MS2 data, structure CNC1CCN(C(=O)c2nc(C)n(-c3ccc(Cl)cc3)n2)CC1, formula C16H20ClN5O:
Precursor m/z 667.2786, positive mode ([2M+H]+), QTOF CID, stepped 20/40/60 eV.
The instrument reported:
strong (>30%): 334.144 [C16H21ClN5O+] 251.070 [C11H12ClN4O+]
medium (5-30%): 220.028 [C10H7ClN3O+]
weak (<5%): 303.102 [C15H16ClN4O+] 84.081 [C5H10N+]
Collision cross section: 248.2
